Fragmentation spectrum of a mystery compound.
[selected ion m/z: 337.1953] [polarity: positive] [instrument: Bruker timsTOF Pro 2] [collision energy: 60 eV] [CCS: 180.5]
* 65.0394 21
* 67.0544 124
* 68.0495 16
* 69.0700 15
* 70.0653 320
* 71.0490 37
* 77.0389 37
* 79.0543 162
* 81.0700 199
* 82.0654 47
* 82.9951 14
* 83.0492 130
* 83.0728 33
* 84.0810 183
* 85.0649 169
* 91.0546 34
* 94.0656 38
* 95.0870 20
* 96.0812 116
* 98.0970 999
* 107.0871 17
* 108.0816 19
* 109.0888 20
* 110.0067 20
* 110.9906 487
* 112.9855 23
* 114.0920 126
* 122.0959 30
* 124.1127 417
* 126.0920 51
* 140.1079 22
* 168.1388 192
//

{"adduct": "[M+H]+", "precursor_ion": "C18H29N2O2S+", "formula": "C18H28N2O2S", "rdbe": "6", "groups": "amide, tertiary amine, piperidine, thiophene", "smiles": "CCCN(C(=O)c1cccs1)C1CCN(CC2CCCO2)CC1"}
